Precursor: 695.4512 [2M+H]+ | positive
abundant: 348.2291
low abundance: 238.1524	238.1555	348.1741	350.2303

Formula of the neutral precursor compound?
C19H29N3O3
Interpreted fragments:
348.2291 C19H30N3O3+
Putative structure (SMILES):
CCC(C)c1cc(C(=O)N2CCN(C(=O)CC3CCCC3)CC2)on1
Instrument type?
Bruker timsTOF Pro 2
Which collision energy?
20 eV
Collision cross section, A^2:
282.3
